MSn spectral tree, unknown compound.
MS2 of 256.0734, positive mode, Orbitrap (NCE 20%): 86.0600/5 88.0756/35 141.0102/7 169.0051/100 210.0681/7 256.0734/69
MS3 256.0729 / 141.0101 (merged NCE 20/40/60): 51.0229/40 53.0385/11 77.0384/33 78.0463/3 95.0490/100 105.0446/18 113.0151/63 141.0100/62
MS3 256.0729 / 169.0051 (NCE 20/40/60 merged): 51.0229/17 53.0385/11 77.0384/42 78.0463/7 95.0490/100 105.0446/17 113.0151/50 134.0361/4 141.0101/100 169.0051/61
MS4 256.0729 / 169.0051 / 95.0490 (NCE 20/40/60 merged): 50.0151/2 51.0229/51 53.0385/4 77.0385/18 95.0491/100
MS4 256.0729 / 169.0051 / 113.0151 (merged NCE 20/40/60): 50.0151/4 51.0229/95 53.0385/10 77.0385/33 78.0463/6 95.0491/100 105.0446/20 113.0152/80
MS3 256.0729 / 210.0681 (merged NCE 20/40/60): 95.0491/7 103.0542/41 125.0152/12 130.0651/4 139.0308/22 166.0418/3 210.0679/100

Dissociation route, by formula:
C12H15ClNO3+, minus C5H9NO2 gives C7H6ClO+
C12H15ClNO3+, minus C4H9NO gives C8H6ClO2+, minus C2O2 gives C6H6Cl+
C12H15ClNO3+, minus CH2O2 gives C11H13ClNO+
adduct	[M+H]+
formula	C12H14ClNO3
smiles	O=C(O)C(c1ccc(Cl)cc1)N1CCOCC1
